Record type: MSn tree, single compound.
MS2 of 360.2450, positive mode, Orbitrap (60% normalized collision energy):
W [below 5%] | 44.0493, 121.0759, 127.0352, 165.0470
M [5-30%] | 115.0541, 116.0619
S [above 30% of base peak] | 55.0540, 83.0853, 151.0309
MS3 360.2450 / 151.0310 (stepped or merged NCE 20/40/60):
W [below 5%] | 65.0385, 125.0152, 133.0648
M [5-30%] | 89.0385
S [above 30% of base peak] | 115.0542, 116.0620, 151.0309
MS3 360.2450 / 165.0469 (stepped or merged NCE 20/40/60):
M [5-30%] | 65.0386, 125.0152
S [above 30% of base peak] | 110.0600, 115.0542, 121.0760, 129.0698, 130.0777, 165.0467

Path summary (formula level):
C23H35ClN+, minus C14H27N gives C9H8Cl+
C23H35ClN+, minus C13H25N gives C10H10Cl+
By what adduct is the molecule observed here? [M+H]+. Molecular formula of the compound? C23H34ClN. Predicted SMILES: c1(Cl)cc(C=CCN(CC)C2CCCCC2)ccc1C1CCCCC1.
